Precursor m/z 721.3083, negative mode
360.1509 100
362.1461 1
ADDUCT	[2M-H]-
FORMULA	C17H23N5O2S
INSTRUMENT	Bruker timsTOF Pro 2
COLLISION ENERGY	20 eV
CCS	258.3
